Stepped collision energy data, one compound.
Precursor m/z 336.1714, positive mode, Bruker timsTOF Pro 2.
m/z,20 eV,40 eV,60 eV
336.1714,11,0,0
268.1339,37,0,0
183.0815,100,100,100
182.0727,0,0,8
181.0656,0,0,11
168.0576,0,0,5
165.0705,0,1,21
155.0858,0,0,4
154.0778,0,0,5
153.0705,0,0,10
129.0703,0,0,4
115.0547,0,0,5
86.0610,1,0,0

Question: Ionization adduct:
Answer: [M+H]+
Question: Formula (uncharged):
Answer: C20H21N3O2
Question: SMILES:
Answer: O=C(CCCn1ccnc1)NCc1ccc(-c2ccc(O)cc2)cc1
